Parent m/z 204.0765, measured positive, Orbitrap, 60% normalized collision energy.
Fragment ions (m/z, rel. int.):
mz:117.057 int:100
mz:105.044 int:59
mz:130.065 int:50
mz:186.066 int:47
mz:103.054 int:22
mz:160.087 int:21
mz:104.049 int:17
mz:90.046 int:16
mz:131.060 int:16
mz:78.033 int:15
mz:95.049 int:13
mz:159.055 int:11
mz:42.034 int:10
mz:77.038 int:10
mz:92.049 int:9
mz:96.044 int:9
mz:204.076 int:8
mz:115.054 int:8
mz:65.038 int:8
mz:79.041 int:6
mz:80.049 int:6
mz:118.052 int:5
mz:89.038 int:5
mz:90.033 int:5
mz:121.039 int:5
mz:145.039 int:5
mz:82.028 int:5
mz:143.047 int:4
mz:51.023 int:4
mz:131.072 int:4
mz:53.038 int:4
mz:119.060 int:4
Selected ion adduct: [M+H]+. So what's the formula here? C10H9N3O2. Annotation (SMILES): c1ccncc1-c1nn(C)cc1C(=O)O.
